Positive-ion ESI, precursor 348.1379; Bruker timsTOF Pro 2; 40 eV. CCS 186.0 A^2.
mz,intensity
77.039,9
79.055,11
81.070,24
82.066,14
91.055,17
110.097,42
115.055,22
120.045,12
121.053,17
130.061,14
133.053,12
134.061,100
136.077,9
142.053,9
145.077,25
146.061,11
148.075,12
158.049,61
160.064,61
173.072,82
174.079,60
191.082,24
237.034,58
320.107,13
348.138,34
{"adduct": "[M+H]+", "neutral_mass": "347.1304", "diagnostic_ions": "77.039 = phenyl", "formula": "C17H21N3O3S", "rdbe": "9", "smiles": "COc1ccccc1-n1cc(S(=O)(=O)N2CCC3(CCC3)C2)cn1"}
